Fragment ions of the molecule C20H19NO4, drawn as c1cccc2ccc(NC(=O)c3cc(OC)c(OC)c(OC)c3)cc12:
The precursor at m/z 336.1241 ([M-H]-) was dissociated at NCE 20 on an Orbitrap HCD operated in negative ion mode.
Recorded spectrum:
up to 5% at m/z 306.076.
5 to 30% at m/z 321.100.
over 30% at m/z 336.123.
